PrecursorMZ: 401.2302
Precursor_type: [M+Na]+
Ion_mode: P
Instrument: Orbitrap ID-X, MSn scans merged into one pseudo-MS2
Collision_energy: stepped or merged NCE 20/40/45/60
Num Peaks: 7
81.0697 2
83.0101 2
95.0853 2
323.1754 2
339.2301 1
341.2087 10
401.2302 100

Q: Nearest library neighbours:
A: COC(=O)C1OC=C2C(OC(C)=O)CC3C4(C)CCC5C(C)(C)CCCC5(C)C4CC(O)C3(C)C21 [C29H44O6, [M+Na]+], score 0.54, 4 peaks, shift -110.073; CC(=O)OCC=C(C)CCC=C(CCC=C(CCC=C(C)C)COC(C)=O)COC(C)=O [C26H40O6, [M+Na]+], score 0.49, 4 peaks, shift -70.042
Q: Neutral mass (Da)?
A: 378.2406
Q: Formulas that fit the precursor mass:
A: C22H34O5 (+0.9 ppm), C16H27FN10 (+1.5 ppm), C20H36F2O2S (+1.5 ppm); 16 CHNOPSFCl formulas within 5 ppm
Q: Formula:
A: C22H34O5
Q: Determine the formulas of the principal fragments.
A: 341.2087 C20H30NaO3+
Q: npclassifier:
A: Terpenoids > Diterpenoids
Q: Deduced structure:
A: CC(=O)OCC1=CCC2C(C)(C)CCCC2(C)C12CCC(C)(CC(=O)O)O2
Q: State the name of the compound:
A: 17-Acetoxygrindelic acid
